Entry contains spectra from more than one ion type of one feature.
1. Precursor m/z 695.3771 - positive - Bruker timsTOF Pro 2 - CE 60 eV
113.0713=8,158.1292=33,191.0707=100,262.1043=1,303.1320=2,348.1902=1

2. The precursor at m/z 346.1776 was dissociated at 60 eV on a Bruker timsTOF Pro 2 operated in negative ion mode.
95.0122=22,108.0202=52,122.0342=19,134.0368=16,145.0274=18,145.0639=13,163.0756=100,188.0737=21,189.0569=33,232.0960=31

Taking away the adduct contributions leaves 347.1849 from 695.3771 as [2M+H]+, 347.1849 from 346.1776 as [M-H]-.
Formula	C18H25N3O4
Fragments	from the [2M+H]+ precursor, 191.0707 C11H11O3+, 158.1292 C7H16N3O+, 113.0713 C5H9N2O+
Smiles	Oc1c(C(=O)N2CCN(C(=O)N(C)C)CC2)ccc2c1OC(C)(C)C2
Name	4-(7-hydroxy-2,2-dimethyl-2,3-dihydro-1-benzofuran-6-carbonyl)-N,N-dimethylpiperazine-1-carboxamide
